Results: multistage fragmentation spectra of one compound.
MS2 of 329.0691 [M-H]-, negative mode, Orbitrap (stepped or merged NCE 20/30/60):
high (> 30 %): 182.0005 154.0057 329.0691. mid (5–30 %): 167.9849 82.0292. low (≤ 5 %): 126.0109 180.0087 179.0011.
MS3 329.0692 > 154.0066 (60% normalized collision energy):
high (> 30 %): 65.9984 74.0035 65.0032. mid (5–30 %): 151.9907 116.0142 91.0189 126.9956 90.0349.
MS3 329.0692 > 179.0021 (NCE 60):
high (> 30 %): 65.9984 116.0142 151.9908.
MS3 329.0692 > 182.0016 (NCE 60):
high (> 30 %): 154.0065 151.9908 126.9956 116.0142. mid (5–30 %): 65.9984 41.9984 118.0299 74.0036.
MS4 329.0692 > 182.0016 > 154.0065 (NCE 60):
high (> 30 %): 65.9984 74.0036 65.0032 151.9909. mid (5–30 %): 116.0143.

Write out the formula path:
C17H14ClN2O3- -(C10H9NO2)-> C7H5ClNO-
C17H14ClN2O3- -(C9H10O2)-> C8H4ClN2O-
C17H14ClN2O3- -(C9H9NO)-> C8H5ClNO2- -(CO)-> C7H5ClNO-
Q: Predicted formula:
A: C17H15ClN2O3
Q: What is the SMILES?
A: CC(NC(=O)Cn1c(=O)oc2ccc(Cl)cc21)c1ccccc1
